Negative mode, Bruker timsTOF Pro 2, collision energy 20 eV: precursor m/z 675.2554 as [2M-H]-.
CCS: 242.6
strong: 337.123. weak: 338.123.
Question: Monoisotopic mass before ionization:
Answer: 338.1300
Question: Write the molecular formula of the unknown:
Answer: C16H22N2O4S
Question: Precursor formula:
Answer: C32H43N4O8S2-
Question: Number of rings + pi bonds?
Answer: 7
